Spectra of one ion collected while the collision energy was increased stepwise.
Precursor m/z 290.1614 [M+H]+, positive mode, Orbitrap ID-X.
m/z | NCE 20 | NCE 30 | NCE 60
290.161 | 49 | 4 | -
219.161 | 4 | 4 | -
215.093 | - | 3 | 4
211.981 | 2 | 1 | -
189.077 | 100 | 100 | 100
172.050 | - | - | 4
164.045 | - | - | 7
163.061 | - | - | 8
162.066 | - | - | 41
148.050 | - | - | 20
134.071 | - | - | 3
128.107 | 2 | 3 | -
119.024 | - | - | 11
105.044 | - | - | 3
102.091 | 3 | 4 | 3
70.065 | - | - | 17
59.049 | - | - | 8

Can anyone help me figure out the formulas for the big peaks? 189.077 C9H9N4O+, 148.050 C7H6N3O+, 70.065 C4H8N+. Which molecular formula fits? C14H19N5O2. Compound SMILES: COCCN1CCN(c2nccc3c(=O)[nH]cnc23)CC1.
